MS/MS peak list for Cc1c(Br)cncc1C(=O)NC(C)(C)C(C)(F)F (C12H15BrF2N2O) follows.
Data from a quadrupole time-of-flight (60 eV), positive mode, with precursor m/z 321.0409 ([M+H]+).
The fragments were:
91.042[1.00] <C6H5N+>|169.960[0.87] <C6H5BrN+>|197.955[0.24] <C7H5BrNO+>|93.058[0.15] <C6H7N+>|171.967[0.14]|84.081[0.08] <C5H10N+>|142.949[0.08]|196.971[0.03] <C7H6BrN2+>|118.053[0.03] <C7H6N2+>|90.034[0.03] <C6H4N+>
